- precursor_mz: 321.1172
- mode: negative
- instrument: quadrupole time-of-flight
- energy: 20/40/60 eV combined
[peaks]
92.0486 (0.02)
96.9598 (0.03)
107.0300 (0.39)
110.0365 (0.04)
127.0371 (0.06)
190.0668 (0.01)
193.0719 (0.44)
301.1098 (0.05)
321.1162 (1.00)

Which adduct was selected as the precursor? [M-H]-
Chemical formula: C15H16F2N4O2
Give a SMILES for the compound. Cc1n[nH]c(C2OCCC2NC(=O)c2cc(C)c(F)cc2F)n1
